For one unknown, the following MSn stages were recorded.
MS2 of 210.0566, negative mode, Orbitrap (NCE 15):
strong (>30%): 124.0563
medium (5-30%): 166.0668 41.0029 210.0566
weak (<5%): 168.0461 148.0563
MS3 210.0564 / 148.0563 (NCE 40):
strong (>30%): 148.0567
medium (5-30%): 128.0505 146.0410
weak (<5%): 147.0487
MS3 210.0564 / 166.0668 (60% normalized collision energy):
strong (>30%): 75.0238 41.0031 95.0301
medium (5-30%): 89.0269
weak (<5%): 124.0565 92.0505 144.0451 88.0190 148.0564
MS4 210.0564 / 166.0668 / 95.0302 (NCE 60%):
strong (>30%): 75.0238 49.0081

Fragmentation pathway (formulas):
C10H9FNO3-, minus CH2O3 gives C9H7FN-
C10H9FNO3-, minus CO2 gives C9H9FNO-, minus C3H5NO gives C6H4F-
Q: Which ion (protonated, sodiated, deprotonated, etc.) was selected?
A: [M-H]-
Q: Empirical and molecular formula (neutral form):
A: C10H10FNO3
Q: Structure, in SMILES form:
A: CC(=O)N(C)c1c(F)cccc1C(=O)O
